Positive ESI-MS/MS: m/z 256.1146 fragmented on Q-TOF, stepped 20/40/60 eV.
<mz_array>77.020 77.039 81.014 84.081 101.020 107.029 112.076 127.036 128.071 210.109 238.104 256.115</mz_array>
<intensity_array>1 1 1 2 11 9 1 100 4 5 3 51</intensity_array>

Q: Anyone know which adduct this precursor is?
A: [M+H]+
Q: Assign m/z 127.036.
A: C7H5F2+
Q: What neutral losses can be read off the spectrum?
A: CH2O2 (formic acid (or H2O + CO)) to 210.109
Q: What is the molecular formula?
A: C13H15F2NO2
Q: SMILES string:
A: O=C(O)C1CCCN(Cc2cc(F)ccc2F)C1
